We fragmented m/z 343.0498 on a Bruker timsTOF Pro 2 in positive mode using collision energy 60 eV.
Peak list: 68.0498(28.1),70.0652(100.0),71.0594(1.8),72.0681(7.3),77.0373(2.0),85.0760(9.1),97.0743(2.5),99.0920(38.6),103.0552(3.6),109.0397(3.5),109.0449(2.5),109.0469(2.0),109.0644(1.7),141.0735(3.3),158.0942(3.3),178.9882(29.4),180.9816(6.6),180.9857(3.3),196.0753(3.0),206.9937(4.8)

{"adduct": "[M+H]+", "formula": "C12H14ClF3N2O2S", "smiles": "CN(C1CCNC1)S(=O)(=O)c1ccc(Cl)c(C(F)(F)F)c1"}
